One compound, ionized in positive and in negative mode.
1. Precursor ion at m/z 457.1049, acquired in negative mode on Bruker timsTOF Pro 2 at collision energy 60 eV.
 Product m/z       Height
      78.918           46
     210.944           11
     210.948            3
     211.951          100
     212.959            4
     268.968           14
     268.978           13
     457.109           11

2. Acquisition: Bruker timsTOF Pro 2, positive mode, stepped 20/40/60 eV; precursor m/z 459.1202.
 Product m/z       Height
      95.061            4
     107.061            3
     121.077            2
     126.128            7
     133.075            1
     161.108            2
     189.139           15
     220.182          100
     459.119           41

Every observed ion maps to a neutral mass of 458.1122 from 457.1049 as [M-H]-; 458.1129 from 459.1202 as [M+H]+.
Formula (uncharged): C22H24BrFN4O. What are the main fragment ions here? from the [M-H]- precursor, 212.959 C8H5BrFN-; 211.951 C8H4BrFN-; 210.944 C8H3BrFN-; 78.918 Br-. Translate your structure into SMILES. CN(CCC1CCN(c2ccncc2)CC1)C(=O)c1cc2c(F)cc(Br)cc2[nH]1.
